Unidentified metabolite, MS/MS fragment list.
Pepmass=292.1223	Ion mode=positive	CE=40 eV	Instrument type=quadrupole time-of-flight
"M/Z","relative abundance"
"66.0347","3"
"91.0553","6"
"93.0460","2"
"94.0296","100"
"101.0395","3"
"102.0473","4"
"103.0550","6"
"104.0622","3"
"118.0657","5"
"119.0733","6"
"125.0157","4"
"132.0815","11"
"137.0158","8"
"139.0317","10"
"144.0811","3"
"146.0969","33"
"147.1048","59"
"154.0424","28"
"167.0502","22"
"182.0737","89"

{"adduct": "[M+H]+", "neutral_mass": "291.1138", "precursor_ion": "C15H19ClN3O+", "fragments": "182.0737 C10H13ClN+; 154.0424 C8H9ClN+; 147.1048 C10H13N+; 146.0969 C10H12N+; 139.0317 C8H8Cl+; 137.0158 C8H6Cl+; 132.0815 C9H10N+; 94.0296 C5H4NO+", "diagnostic_ions": "91.0553 = benzyl/tropylium", "formula": "C15H18ClN3O", "rdbe": "8", "groups": "amide; tertiary amine; benzene ring; aryl chloride", "smiles": "CN(C)CC(NC(=O)c1ccc[nH]1)c1ccc(Cl)cc1"}
